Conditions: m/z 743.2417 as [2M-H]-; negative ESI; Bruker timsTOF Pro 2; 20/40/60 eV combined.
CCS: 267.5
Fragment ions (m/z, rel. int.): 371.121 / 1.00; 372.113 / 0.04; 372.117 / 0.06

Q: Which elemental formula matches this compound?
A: C18H20N4O3S
